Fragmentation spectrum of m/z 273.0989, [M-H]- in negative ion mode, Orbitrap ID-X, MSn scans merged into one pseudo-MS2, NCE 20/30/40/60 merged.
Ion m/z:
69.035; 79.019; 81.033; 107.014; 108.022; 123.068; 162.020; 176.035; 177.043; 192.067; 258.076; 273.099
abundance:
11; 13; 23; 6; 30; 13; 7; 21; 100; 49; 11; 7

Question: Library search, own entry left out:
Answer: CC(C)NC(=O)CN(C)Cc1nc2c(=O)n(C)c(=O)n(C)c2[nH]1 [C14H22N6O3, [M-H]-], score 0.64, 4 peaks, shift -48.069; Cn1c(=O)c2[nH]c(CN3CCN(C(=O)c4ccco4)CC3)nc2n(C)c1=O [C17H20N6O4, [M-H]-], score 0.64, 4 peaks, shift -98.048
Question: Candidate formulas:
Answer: C11H16F2N4S (-0.7 ppm), C13H14N4O3 (-1.5 ppm), C8H17F3N4OS (-4.9 ppm), C13H17ClF2N2 (+4.9 ppm); 14 CHNOPSFCl formulas within 5 ppm
Question: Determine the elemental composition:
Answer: C13H14N4O3
Question: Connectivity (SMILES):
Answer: COc1ccc(O)c(C(=O)N2CCn3cnnc3C2)c1
